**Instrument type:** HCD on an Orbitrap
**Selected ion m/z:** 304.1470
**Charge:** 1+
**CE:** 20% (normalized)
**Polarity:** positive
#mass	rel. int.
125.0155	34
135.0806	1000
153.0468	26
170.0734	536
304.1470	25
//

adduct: [M+H]+
formula: C18H22ClNO
groups: methoxy; secondary amine; benzene ring; aryl chloride
smiles: COc1cccc(C(C)NCCCc2ccccc2Cl)c1
name: Tecalcet
